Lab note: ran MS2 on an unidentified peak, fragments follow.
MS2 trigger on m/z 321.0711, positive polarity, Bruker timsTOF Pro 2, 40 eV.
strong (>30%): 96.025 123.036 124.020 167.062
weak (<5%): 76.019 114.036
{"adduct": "[M+H]+", "precursor_ion": "C15H14FN2O3S+", "formula": "C15H13FN2O3S", "groups": "amide, benzene ring, pyridine, aryl fluoride", "name": "4-(5-fluoropyridine-2-carbonyl)-2,3,4,5-tetrahydro-1lambda6,4-benzothiazepine-1,1-dione", "smiles": "O=C(c1ccc(F)cn1)N1CCS(=O)(=O)c2ccccc2C1"}
